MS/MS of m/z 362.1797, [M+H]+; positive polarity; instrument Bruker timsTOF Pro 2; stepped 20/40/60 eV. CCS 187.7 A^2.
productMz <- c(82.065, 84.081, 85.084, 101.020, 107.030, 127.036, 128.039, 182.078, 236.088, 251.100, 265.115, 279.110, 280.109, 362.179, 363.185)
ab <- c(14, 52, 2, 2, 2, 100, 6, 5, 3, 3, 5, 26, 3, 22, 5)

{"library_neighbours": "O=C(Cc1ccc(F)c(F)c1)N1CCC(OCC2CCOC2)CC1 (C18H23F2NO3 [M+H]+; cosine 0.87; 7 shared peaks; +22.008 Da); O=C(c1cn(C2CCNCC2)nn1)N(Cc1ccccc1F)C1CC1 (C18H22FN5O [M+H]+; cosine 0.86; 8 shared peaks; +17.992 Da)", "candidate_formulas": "C15H22F3N5O2 (-0.4 ppm), C18H21F2N5O (+2.8 ppm), C20H27NO3S (+3.5 ppm); 52 CHNOPSFCl formulas within 10 ppm", "formula": "C18H21F2N5O", "smiles": "O=C(c1cn(C2CCNCC2)nn1)N(Cc1ccc(F)cc1F)C1CC1", "name": "N-cyclopropyl-N-[(2,4-difluorophenyl)methyl]-1-(piperidin-4-yl)-1H-1,2,3-triazole-4-carboxamide"}
